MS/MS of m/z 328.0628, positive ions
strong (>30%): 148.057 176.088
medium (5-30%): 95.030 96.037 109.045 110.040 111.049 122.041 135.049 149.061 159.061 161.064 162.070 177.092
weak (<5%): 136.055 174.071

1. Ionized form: [M+H]+
2. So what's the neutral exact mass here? 327.0552
3. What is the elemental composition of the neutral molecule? C12H13F4NO3S
4. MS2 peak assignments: 174.071 C11H9FN+; 159.061 C11H8F+; 110.040 C6H5FN+; 109.045 C7H6F+; 96.037 C6H5F+
5. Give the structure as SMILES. O=S(=O)(c1cc(F)ccc1NCC1(O)CCC1)C(F)(F)F
6. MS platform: Bruker timsTOF Pro 2
7. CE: 60 eV
8. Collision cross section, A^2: 160.2
